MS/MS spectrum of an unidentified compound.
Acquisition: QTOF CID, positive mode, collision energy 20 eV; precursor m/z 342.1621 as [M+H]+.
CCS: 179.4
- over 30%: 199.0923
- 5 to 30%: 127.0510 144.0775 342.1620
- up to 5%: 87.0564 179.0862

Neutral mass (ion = [M+H]+): 342.1621 - 1.0073 = 341.1548 Da.
45 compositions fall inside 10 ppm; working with C19H20FN3O2 (+2.5 ppm; RDBE 11).
Diagnostic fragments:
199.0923 C14H12F+, loss of C5H9N3O2
144.0775 C5H10N3O2+, loss of C14H11F
127.0510 C5H7N2O2+, loss of C14H14FN
Hence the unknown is c1cccc(C(Cc2ccccc2)NCC(=O)N2CCNC2=O)c1F, corresponding to C19H20FN3O2.
